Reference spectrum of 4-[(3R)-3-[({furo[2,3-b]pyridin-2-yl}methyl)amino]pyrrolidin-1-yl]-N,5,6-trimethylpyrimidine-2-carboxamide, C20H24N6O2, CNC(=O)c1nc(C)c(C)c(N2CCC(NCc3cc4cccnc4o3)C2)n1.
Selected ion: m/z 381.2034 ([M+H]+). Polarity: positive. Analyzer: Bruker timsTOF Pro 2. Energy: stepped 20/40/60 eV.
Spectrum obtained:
132.0447;100 381.2036;79 104.0499;9 233.1401;5 248.1510;5 78.0343;4 174.1031;4 205.1086;3 221.1313;3 77.0390;3
